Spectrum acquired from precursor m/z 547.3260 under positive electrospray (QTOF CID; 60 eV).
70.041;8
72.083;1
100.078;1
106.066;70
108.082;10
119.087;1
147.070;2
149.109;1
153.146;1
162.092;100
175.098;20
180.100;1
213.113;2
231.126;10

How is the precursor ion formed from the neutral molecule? [2M+H]+. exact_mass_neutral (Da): 273.1590. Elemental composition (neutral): C14H19N5O. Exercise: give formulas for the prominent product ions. 175.098 C9H11N4+, 162.092 C10H12NO+, 106.066 C7H8N+. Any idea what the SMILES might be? CC(N)C(C)C(=O)Nc1cccc(Cn2cncn2)c1. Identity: 3-amino-2-methyl-N-{3-[(1H-1,2,4-triazol-1-yl)methyl]phenyl}butanamide.
